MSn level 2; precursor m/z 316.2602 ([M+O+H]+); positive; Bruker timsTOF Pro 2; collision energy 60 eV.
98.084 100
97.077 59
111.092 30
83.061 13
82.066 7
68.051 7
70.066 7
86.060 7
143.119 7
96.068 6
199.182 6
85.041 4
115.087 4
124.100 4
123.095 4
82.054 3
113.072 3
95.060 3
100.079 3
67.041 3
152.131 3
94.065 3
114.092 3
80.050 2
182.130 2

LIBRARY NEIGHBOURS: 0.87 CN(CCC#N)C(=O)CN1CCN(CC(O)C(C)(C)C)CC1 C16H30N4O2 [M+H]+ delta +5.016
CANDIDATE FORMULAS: C16H33N3O2 (+2.4 ppm)
FORMULA: C16H33N3O2
FRAGMENTS: 111.092 C6H11N2+; 98.084 C5H10N2+; 97.077 C5H9N2+
SMILES: CCC(C)NC(=O)CN1CCN(CC(O)C(C)(C)C)CC1
